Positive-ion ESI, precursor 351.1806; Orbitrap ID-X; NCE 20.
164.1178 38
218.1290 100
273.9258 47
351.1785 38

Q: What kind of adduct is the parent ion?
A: [M]+
Q: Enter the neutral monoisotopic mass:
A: 351.1808
Q: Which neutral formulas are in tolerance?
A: C15H30NO6P (+0.2 ppm), C18H21N7O (+1.1 ppm), C10H22F5N7O (+1.6 ppm), C16H26N5O2P (-3.6 ppm); 22 CHNOPSFCl formulas within 5 ppm
Q: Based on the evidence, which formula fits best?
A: C18H21N7O
